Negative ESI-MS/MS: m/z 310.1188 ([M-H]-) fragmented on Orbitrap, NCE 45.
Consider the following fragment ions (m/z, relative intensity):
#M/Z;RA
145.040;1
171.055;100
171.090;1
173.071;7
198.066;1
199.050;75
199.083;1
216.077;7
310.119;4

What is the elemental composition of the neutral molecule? C17H17N3O3. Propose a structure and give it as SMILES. O=C(CCc1nc(=O)c2ccccc2[nH]1)NCCc1ccco1.
